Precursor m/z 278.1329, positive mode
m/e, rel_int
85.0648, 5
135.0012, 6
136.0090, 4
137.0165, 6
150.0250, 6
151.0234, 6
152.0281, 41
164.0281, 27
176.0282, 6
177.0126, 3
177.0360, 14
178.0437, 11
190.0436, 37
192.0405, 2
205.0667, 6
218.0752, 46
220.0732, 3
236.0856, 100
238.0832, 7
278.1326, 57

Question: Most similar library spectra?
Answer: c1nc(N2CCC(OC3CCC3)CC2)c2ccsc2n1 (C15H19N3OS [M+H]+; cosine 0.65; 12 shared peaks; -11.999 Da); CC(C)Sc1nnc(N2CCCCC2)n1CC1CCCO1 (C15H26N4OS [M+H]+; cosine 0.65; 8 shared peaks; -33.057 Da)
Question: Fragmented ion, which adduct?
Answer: [M+H]+
Question: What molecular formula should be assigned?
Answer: C14H19N3OS
Question: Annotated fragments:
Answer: 236.0856 C11H14N3OS+; 218.0752 C11H12N3S+; 190.0436 C9H8N3S+; 178.0437 C8H8N3S+; 164.0281 C7H6N3S+; 152.0281 C6H6N3S+; 137.0165 C6H5N2S+; 135.0012 C6H3N2S+
Question: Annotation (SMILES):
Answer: CC(C)OC1CCCN(c2ncnc3sccc23)C1
Question: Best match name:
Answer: 3-(propan-2-yloxy)-1-{thieno[2,3-d]pyrimidin-4-yl}piperidine
Question: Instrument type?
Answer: Bruker timsTOF Pro 2
Question: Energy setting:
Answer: 40 eV
Question: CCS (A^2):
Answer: 160.3
